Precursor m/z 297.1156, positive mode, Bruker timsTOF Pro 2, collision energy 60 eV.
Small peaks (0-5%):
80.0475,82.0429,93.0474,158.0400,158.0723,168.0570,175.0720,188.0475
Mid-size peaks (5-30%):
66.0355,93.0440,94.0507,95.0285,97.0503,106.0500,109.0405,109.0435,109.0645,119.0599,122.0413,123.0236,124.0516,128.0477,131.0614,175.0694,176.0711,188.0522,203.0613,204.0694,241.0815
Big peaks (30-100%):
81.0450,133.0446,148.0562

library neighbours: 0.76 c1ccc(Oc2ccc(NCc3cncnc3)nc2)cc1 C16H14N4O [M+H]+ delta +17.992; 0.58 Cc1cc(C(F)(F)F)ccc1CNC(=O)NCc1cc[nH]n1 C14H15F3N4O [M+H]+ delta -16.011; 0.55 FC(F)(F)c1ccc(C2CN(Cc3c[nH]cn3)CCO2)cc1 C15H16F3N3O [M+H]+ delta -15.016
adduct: [M+H]+
neutral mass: 296.1073
formula: C16H13FN4O
fragments: 204.0694 C11H9FN2O+; 109.0405 C5H5N2O+; 81.0450 C4H5N2+
smiles: Fc1ccc(Oc2ccc(NCc3cncnc3)nc2)cc1
